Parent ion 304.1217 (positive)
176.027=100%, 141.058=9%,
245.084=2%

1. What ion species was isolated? [M+H]+
2. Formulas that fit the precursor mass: C13H21NO5S (+1.3 ppm), C16H18ClN3O (+1.9 ppm), C10H19F2NO7 (+4.8 ppm), C11H15F6N3 (-8.6 ppm); 38 CHNOPSFCl formulas within 10 ppm
3. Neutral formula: C16H18ClN3O
4. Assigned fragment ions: 176.027 C10H7ClN+, 141.058 C10H7N+
5. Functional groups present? amide; tertiary amine; benzene ring; pyridine; pyrrolidine; aryl chloride
6. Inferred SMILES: CNC(=O)C1CCCN1Cc1ccc(Cl)c2cccnc12
7. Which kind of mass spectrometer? Bruker timsTOF Pro 2
8. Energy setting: 40 eV
9. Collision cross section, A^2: 165.6
